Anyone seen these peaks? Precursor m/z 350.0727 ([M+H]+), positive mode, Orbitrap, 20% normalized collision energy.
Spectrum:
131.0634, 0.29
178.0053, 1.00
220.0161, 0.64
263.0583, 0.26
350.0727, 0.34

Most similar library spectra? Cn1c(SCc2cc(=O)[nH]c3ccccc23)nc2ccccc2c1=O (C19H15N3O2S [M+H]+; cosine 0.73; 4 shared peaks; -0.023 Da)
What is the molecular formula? C16H16ClN3O2S
Hydrogen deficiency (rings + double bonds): 10
Q: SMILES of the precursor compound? CCSC1=NCCN1C(=O)c1c(-c2ccccc2Cl)noc1C
